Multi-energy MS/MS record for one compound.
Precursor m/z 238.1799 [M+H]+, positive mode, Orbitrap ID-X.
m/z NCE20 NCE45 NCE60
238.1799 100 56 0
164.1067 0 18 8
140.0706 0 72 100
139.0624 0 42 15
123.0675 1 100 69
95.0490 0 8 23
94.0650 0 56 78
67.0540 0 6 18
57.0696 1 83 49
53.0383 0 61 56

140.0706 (C7H10NO2+) becomes the base peak at high energy, while 238.1799 (C14H24NO2+) holds that role at low energy.
Formula: C14H23NO2
Smiles: Cc1cc(CC(C)CC(C)(C)C)n(O)c(=O)c1
Name: Piroctone
